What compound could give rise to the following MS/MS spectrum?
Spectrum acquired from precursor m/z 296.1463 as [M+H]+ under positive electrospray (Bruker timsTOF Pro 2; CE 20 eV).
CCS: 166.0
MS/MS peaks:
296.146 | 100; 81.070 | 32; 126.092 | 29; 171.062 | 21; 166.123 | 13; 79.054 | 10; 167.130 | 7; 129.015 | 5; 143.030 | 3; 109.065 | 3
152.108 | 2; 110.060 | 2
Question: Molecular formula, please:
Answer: C16H19F2NO2
Question: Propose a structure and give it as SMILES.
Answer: C#CCC(C)(C)C(=O)NC(C)COc1ccc(F)cc1F
